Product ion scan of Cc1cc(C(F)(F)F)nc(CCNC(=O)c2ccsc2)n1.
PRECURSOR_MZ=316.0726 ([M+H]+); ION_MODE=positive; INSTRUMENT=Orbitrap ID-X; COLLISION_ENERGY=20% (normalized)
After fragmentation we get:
{110.9897, 12%} (C5H3OS+)
{128.0162, 14%} (C5H6NOS+)
{189.0633, 100%} (C8H8F3N2+)
{316.0723, 23%} (C13H13F3N3OS+)
